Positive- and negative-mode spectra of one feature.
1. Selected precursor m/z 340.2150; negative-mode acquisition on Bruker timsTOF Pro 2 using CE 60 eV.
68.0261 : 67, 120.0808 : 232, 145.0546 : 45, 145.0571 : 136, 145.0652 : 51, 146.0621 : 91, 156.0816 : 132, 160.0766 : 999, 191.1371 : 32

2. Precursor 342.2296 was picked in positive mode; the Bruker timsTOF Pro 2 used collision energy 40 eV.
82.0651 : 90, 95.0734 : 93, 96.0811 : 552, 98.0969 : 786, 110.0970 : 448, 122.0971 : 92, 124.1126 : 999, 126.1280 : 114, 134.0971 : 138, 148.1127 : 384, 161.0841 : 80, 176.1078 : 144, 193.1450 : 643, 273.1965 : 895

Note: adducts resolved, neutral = 341.2223 from 340.2150 as [M-H]-, 341.2223 from 342.2296 as [M+H]+.
Proposed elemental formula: C19H27N5O. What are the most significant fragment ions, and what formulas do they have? from the [M-H]- precursor, 160.0766 C10H10NO-; 156.0816 C11H10N-; 146.0621 C9H8NO-; 120.0808 C8H10N-; 68.0261 C2H2N3-. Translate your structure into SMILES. Cc1cccc(C)c1NC(=O)C(C)N1CCC(Cn2ccnn2)CC1. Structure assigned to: N-(2,6-dimethylphenyl)-2-{4-[(1H-1,2,3-triazol-1-yl)methyl]piperidin-1-yl}propanamide.
